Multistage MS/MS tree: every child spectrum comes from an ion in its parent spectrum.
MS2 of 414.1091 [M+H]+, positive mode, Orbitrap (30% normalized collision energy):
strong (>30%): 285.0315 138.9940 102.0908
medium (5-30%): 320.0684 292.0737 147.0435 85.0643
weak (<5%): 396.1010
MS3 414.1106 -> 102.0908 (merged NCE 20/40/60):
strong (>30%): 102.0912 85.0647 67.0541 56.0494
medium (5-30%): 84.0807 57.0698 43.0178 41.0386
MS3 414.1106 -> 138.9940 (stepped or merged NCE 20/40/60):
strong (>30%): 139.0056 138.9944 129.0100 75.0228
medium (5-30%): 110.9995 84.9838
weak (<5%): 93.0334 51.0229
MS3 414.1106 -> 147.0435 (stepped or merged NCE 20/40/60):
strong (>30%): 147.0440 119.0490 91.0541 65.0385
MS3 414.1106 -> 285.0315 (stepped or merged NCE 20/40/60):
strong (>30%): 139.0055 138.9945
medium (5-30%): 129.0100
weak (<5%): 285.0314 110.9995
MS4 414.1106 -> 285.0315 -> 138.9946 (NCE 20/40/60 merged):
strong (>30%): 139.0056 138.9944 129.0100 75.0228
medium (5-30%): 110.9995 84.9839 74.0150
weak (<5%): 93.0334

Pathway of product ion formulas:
C22H21ClNO5+ -(C17H9ClO4)-> C5H12NO+
C22H21ClNO5+ -(C13H14ClNO3)-> C9H7O2+
C22H21ClNO5+ -(C6H11NO2)-> C16H10ClO3+
1. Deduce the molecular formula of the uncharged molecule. C22H20ClNO5
2. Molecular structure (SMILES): O=C1C(=O)N(CC2CCCO2)C(c2ccc(O)cc2)C1=C(O)c1ccc(Cl)cc1
